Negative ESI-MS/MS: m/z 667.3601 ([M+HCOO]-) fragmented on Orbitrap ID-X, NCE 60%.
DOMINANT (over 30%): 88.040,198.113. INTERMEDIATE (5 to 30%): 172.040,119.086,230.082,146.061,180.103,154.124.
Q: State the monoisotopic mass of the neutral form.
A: 622.3618
Q: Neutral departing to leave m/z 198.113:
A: C27H35NO6
Q: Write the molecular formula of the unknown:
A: C36H50N2O7
Q: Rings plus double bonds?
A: 13
Q: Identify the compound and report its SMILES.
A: COC1C=CC=CC=CCC(OC(=O)C(C)NC(=O)C2CCCCC2)C(C)C(O)C(C)=CCCc2cc(O)cc(c2)NC(=O)C1
Q: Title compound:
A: Trienomycin A
Q: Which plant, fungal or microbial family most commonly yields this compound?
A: Streptomycetaceae
